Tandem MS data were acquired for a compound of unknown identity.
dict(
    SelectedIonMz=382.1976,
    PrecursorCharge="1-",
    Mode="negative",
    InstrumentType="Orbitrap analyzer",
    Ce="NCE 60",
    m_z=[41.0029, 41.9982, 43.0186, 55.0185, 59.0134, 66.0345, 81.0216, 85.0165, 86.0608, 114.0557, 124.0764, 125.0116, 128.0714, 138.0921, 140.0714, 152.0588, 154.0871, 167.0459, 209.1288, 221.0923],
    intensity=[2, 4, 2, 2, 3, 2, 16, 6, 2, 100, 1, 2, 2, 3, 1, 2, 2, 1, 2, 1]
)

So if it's [M-H]-, the molecule itself is 382.1976 + 1.0073 = 383.2049 Da.
For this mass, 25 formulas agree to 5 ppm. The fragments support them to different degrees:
C12H30N7O5P +0.7 ppm, 99%
C18H29N3O6 -2.0 ppm, 100%
C11H26FN9O5 +2.0 ppm, 99%
Best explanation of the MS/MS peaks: C18H29N3O6 (-2.0 ppm, RDBE 6).
Reading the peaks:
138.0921 C8H12NO-, loss of C10H16N2O5
114.0557 C5H8NO2-, loss of C13H20N2O4
85.0165 C3H3NO2-, loss of C15H25N2O4
81.0216 C4H3NO-, loss of C14H25N2O5
41.9982 CNO-, loss of C17H28N2O5; cyanate
Fragmentation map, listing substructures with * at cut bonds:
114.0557 *N1CCCC1C(=O)O
Taken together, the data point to CCCNC(=O)C1OC1C(=O)NC(C(=O)N1CCCC1C(=O)O)C(C)CC (C18H29N3O6).
